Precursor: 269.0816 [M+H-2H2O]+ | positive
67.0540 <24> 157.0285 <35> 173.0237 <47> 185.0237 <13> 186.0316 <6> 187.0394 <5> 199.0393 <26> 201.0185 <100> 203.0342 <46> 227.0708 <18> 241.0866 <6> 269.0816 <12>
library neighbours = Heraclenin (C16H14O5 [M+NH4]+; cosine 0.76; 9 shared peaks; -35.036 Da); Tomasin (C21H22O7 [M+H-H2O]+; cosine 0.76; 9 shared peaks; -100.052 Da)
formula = C16H16O6
fragments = 227.0708 C14H11O3+; 203.0342 C11H7O4+; 201.0185 C11H5O4+; 199.0393 C12H7O3+; 185.0237 C11H5O3+; 173.0237 C10H5O3+; 157.0285 C10H5O2+; 67.0540 C5H7+
class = Coumarins and derivatives / Furanocoumarins
np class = Shikimates and Phenylpropanoids; Coumarins
smiles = C(C)(C)(O)C(O)COc1c2occc2cc2ccc(=O)oc12
name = Heraclenol
reported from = Skimmia laureola, Rhadinothamnus rudis, among others
instrument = Orbitrap ID-X
collision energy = NCE 30%
